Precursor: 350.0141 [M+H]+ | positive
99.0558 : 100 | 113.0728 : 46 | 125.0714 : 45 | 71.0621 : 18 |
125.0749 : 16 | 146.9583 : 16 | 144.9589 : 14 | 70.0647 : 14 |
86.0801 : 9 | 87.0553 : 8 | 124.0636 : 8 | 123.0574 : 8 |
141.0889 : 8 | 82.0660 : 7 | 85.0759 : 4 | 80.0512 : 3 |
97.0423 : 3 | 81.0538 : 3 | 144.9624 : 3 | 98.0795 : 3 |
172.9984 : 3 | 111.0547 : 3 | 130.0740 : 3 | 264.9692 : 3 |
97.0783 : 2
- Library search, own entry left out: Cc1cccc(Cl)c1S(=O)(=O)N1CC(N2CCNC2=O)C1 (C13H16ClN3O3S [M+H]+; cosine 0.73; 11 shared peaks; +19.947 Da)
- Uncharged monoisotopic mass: 349.0055
- Which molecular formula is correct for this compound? C12H13Cl2N3O3S
- State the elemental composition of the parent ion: C12H14Cl2N3O3S+
- Top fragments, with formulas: 125.0714 C6H9N2O+, 113.0728 C5H9N2O+, 99.0558 C4H7N2O+, 71.0621 C3H7N2+, 70.0647 C4H8N+
- In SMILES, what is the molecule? O=C1NCCN1C1CN(S(=O)(=O)c2cccc(Cl)c2Cl)C1
- Which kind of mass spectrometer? Bruker timsTOF Pro 2
- Which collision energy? 40 eV
- CCS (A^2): 170.8
